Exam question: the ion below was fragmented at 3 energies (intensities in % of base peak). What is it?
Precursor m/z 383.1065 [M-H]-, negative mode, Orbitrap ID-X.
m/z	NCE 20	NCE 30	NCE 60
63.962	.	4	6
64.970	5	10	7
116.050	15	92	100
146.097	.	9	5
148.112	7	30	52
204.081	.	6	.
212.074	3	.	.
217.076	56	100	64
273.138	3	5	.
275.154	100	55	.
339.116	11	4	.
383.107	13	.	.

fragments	339.116 C19H19N2O2S-; 148.112 C10H14N-; 116.050 C8H6N-; 64.970 HO2S-
formula	C20H20N2O4S
smiles	CCCCN(c1ccccc1C(=O)O)S(=O)(=O)c1cccc2cccnc12
